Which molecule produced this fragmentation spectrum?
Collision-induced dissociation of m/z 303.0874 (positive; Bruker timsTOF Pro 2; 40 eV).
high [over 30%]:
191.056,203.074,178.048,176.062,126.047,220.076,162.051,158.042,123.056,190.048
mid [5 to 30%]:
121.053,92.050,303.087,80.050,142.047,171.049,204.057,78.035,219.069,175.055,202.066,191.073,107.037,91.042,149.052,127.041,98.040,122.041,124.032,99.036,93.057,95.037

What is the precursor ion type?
[M+H]+
Which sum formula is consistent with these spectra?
C12H10F4N4O
Translate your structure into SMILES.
Fc1cnc(NCc2ccnc(OCC(F)(F)F)c2)nc1
